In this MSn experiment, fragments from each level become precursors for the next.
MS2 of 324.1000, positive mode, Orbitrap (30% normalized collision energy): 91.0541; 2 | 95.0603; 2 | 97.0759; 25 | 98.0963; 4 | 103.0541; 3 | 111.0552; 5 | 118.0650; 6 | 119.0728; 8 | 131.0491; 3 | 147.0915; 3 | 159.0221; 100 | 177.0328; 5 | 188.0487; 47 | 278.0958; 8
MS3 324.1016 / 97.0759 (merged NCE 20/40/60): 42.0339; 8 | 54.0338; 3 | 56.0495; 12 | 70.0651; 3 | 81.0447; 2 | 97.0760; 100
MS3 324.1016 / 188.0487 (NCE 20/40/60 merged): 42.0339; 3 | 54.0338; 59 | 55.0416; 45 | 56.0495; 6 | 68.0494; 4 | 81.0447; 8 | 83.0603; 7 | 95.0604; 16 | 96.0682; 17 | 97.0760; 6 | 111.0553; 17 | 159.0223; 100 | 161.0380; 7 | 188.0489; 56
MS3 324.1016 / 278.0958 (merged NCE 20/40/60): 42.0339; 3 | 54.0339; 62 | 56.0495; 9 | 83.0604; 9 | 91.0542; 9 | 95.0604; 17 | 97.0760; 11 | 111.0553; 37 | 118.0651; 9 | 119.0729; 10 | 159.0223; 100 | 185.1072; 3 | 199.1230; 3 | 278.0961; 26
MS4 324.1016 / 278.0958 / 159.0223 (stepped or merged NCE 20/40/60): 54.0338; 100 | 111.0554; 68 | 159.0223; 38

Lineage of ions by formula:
C14H18N3O4S+, minus C9H9NO4S gives C5H9N2+
C14H18N3O4S+, minus C8H8O2 gives C6H10N3O2S+
C14H18N3O4S+, minus CH2O2 gives C13H16N3O2S+, minus C8H9N gives C5H7N2O2S+
ADDUCT	[M+H]+
FORMULA	C14H17N3O4S
SMILES	Cc1cnn(C)c1S(=O)(=O)NCC(C(=O)O)c1ccccc1
